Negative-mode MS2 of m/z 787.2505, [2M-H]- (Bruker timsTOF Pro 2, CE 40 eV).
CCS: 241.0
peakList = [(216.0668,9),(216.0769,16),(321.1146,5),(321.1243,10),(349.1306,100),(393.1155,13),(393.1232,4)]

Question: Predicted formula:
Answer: C20H18N4O5
Question: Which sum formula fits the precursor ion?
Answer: C40H35N8O10-
Question: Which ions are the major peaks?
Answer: 349.1306 C19H17N4O3-; 216.0769 C11H10N3O2-
Question: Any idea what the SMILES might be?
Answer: Cc1c(C(=O)NC(C(=O)O)c2ccccc2)nnn1-c1ccc2c(c1)OCCO2
